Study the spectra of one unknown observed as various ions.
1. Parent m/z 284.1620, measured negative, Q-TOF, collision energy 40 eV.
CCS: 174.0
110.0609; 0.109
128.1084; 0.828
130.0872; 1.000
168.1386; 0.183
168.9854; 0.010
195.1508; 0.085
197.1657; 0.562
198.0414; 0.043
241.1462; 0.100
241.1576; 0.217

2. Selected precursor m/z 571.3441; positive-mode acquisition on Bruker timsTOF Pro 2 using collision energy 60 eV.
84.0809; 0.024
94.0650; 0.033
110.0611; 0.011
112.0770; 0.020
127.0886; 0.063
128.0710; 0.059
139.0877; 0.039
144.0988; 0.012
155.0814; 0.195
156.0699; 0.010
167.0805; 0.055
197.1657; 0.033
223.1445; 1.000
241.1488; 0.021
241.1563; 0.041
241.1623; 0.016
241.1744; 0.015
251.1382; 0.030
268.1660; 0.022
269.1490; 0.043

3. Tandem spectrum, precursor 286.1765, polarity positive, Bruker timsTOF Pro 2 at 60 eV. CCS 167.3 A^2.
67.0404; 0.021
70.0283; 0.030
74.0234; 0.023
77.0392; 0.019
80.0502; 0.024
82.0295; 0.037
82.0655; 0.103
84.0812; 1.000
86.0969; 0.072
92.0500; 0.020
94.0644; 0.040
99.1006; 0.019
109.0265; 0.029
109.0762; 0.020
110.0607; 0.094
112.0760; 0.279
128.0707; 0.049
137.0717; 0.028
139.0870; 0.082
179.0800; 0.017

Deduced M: 285.1693 from 284.1620 as [M-H]-; 285.1684 from 571.3441 as [2M+H]+; 285.1692 from 286.1765 as [M+H]+.
FORMULA: C13H23N3O4
FRAGMENTS: from the [M-H]- precursor, 241.1576 C12H21N2O3-, 197.1657 C11H21N2O-, 168.1386 C10H18NO-, 130.0872 C6H12NO2-, 128.1084 C7H14NO-
SMILES: CCC(C)C(NC(=O)C1CCCN(C(N)=O)C1)C(=O)O
